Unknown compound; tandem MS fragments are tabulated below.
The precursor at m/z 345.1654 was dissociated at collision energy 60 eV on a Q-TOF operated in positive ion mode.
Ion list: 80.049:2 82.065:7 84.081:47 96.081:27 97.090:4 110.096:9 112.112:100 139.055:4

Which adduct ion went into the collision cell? [M+H]+. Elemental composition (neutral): C16H25FN2O3S. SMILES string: CCN1CCC(N(C)S(=O)(=O)c2ccc(OC)c(F)c2C)CC1. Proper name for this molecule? N-(1-ethylpiperidin-4-yl)-3-fluoro-4-methoxy-N,2-dimethylbenzene-1-sulfonamide.
